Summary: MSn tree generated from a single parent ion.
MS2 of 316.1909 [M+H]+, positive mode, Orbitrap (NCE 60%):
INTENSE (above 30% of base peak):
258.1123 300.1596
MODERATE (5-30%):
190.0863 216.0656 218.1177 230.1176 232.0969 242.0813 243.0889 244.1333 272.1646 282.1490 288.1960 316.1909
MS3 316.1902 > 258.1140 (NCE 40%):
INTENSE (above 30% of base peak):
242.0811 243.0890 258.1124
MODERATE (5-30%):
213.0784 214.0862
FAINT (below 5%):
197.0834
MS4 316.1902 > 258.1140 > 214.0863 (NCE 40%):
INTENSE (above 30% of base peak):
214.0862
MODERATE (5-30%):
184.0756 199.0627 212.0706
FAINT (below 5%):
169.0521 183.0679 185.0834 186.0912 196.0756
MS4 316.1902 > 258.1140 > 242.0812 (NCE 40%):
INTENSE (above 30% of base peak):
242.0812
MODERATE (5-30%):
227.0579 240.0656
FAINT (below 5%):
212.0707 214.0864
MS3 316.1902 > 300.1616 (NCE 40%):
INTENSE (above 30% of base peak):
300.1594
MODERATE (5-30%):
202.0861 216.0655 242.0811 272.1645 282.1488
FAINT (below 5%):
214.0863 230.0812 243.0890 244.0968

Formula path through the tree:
C19H26NO3+ -(C4H10)-> C15H16NO3+ -(C2H4O)-> C13H12NO2+
C19H26NO3+ -(C4H10)-> C15H16NO3+ -(CH4)-> C14H12NO3+
C19H26NO3+ -(CH4)-> C18H22NO3+
{"formula": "C19H25NO3", "smiles": "COc1cc2c(cc1OC)C1=CC(=O)C(CC(C)C)CN1CC2"}
